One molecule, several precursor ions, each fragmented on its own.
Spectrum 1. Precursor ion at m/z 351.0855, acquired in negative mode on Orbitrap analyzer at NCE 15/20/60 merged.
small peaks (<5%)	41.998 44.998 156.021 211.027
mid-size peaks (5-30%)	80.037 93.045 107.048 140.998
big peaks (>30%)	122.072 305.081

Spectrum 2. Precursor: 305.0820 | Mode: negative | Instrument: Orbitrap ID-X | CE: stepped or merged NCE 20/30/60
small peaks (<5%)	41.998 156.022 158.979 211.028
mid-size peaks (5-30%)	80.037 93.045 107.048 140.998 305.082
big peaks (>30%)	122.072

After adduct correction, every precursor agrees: 306.0873 from 351.0855 as [M+HCOO]-, 306.0893 from 305.0820 as [M-H]-.
Provide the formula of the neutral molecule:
C14H15ClN4O2
Base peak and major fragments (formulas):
from the [M+HCOO]- precursor, 122.072 C6H8N3-; 107.048 C5H5N3-; 93.045 C5H5N2-; 80.037 C4H4N2-; 41.998 CNO-
What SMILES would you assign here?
COc1ccc(Cl)cc1NC(=O)N1CCc2nc[nH]c2C1
Assigned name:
N-(5-CHLORO-2-METHOXYPHENYL)-1H,4H,5H,6H,7H-IMIDAZO[4,5-C]PYRIDINE-5-CARBOXAMIDE
